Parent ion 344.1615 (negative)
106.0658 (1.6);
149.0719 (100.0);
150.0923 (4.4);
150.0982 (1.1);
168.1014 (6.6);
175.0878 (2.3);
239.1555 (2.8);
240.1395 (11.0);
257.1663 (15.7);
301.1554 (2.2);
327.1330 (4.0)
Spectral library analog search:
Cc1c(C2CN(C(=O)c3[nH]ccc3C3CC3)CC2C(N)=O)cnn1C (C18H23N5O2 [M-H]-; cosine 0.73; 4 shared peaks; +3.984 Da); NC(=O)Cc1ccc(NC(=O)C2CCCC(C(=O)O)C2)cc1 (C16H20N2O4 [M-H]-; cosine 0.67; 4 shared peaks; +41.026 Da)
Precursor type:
[M-H]-
Elemental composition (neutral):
C18H23N3O4
Label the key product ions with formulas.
257.1663 C16H21N2O-, 240.1395 C16H18NO-, 168.1014 C9H14NO2-, 150.0923 C9H12NO-, 149.0719 C8H9N2O-
functional_groups:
carboxylic acid, amide, urea, benzene ring, pyrrolidine
Translate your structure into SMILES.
NC(=O)NCc1ccc(C(=O)N2C(C(=O)O)CC3CCCCC32)cc1
Which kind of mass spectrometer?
Bruker timsTOF Pro 2
CE:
40 eV
CCS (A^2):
179.6
